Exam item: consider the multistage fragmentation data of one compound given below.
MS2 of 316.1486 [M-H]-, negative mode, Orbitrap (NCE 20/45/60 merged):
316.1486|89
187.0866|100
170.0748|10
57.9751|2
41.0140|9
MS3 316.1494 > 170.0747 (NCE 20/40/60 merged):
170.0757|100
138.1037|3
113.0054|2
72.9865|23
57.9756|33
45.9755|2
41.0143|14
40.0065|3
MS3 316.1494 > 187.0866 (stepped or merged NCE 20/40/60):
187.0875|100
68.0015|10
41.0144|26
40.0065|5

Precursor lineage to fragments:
C17H22N3OS- -(C10H10O)-> C7H12N3S-
Q: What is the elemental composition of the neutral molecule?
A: C17H23N3OS
Q: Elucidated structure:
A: CC(C)(C)Cc1nnc(NC(=O)CCCc2ccccc2)s1
